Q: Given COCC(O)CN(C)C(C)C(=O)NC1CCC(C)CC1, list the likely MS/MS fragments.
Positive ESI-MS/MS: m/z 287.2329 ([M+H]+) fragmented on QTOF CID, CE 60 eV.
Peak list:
72.081, 1000 "C4H10N+"
70.065, 244 "C4H8N+"
146.118, 209 "C7H16NO2+"
94.065, 80 "C6H8N+"
71.049, 57 "C4H7O+"
89.059, 55 "C4H9O2+"
102.092, 54 "C5H12NO+"
96.081, 54 "C6H10N+"
